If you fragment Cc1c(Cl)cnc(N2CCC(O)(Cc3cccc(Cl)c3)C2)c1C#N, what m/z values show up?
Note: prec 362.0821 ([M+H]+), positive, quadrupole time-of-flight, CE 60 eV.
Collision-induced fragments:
Large, >30%: 125.0161 [C7H6Cl+]	192.0336	218.0490. Medium, 5-30%: 89.0393 [C7H5+]	99.0003	130.0783 [C10H10+]	151.0066 [C7H4ClN2+]	152.0135	183.0799	191.0366 [C10H8ClN2+]	203.0376 [C11H8ClN2+]	204.0340.
Collision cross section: 184.3
